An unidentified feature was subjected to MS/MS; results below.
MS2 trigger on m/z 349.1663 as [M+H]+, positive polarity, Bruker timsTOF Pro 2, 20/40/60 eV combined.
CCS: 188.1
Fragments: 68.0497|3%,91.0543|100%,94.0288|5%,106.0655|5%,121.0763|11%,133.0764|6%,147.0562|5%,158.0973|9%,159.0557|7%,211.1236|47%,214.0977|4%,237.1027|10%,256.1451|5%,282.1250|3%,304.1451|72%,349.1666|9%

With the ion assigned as [M+H]+, the free molecule has mass 349.1663 - 1.0073 = 348.1590.
Within 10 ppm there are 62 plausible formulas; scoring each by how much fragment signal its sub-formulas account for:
C12H22ClFN8O +0.3 ppm, 93%
C11H22FN8O2P +0.8 ppm, 98%
C20H20N4O2 +1.1 ppm, 98%
C10H18F2N10O2 +2.3 ppm, 92%
Parsimony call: C20H20N4O2 (+1.1 ppm, RDBE 13) beats C11H22FN8O2P, which covers the fragments equally but needs more heteroatom kinds.
Going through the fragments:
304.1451 C19H18N3O+, loss of formamide (or NH3 + CO) (CH3NO)
237.1027 C15H13N2O+, loss of C5H8N2O
211.1236 C14H15N2+, loss of C6H6N2O2
159.0557 C9H7N2O+, loss of C11H14N2O
147.0562 C8H7N2O+, loss of C12H14N2O
133.0764 C8H9N2+, loss of C12H12N2O2
121.0763 C7H9N2+, loss of C13H12N2O2
106.0655 C7H8N+, loss of C13H13N3O2
91.0543 C7H7+, loss of C13H14N4O2; benzyl/tropylium
Possible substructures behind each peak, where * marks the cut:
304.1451 *CN(Cc1ccccc1)c1cccc(NC(=O)c2ccc[nH]2)c1
237.1027 *c1cccc(N(CC(N)=O)Cc2ccccc2)c1
211.1236 *CN(Cc1ccccc1)c1cccc(N*)c1
159.0557 *CN(CC(N)=O)c1cccc(*)c1
Match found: C20H20N4O2 / NC(=O)CN(Cc1ccccc1)c1cccc(NC(=O)c2ccc[nH]2)c1
